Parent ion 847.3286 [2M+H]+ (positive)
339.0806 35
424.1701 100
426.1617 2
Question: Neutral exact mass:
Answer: 423.1617
Question: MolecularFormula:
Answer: C23H25N3O3S
Question: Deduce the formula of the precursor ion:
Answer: C46H51N6O6S2+
Question: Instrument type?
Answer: Bruker timsTOF Pro 2
Question: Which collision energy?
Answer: stepped 20/40/60 eV
Question: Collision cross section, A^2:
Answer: 277.1
